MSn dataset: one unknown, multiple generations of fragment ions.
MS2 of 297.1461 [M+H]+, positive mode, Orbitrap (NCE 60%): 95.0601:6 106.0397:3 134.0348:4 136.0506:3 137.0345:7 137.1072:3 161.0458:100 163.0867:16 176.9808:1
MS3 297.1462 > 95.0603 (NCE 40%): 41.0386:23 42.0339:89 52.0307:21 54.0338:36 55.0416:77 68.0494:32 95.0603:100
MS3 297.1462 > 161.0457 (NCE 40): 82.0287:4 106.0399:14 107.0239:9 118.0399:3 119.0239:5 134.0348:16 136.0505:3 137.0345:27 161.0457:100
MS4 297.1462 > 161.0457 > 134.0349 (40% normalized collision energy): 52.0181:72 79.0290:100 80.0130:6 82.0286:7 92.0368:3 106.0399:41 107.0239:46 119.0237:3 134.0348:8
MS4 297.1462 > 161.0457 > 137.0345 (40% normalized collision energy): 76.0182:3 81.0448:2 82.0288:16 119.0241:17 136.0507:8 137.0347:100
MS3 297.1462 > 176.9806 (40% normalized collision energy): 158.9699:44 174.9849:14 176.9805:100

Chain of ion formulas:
C15H17N6O+ -(C10H10N4O)-> C5H7N2+
C15H17N6O+ -(C8H12N2)-> C7H5N4O+ -(CHN)-> C6H4N3O+
Question: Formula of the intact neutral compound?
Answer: C15H16N6O
Question: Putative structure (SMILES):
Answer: C1CCCc2c1nn(C)c2C(=O)Nc1ccc2ncnn2c1
